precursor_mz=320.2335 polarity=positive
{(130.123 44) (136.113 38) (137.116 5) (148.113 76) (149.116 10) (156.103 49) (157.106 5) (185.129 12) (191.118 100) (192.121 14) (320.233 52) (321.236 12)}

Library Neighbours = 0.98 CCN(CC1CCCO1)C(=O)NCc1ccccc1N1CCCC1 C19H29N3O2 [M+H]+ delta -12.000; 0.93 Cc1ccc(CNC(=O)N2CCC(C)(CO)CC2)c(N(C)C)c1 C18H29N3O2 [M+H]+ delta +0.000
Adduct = [M+H]+
Neutral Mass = 319.2260
Candidate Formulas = C18H29N3O2 (+0.8 ppm), C13H30ClN7 (+3.5 ppm), C16H34NO3P (-4.4 ppm), C11H26FN9O (+5.6 ppm), C14H25N9 (+9.2 ppm); 10 CHNOPSFCl formulas within 10 ppm
Formula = C18H29N3O2
Smiles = C1CCN(C(=O)NCc2ccc(C)cc2N(C)C)C1C(C)(C)O
Name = N-{[2-(dimethylamino)-4-methylphenyl]methyl}-2-(2-hydroxypropan-2-yl)pyrrolidine-1-carboxamide
Instrument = Bruker timsTOF Pro 2
Collision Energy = 20 eV
Ccs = 180.6
